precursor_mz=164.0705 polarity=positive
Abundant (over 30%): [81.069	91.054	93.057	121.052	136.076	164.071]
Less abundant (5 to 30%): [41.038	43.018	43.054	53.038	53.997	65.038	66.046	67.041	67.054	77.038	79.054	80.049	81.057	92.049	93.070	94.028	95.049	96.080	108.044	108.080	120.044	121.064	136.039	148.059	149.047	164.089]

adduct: [M+H-H2O]+
candidate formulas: C9H11NO3 (-0.6 ppm), C7H13F2NS (+0.6 ppm), C4H12ClN5O (+4.1 ppm)
formula: C9H11NO3
fragments: 136.076 C8H10NO+, 121.052 C7H7NO+, 93.057 C6H7N+
smiles: CC(C)c1ccc(C(=O)O)c(=O)[nH]1
instrument: Orbitrap ID-X
collision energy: stepped or merged NCE 20/45/60
